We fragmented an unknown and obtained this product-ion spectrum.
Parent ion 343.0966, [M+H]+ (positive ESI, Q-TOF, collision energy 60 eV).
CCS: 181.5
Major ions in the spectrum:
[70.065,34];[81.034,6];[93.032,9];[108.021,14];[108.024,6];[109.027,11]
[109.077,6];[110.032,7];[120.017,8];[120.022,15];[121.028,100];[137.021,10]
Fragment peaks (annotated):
121.028 C7H5O2+, 120.022 C7H4O2+, 70.065 C4H8N+
For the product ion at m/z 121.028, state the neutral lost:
C7H14N2O4S
Diagnostic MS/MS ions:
70.065 = pyrrolinium (proline/pyrrolidine immonium)
What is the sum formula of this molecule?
C14H18N2O6S
How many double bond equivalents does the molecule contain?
7
Predicted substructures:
ester, amide, methoxy, sulfonamide, benzene ring, pyrrolidine
Best-matching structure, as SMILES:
COC(=O)c1cc(S(=O)(=O)N2CCCC2)ccc1OCC(N)=O
Proper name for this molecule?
methyl 2-(carbamoylmethoxy)-5-(pyrrolidine-1-sulfonyl)benzoate
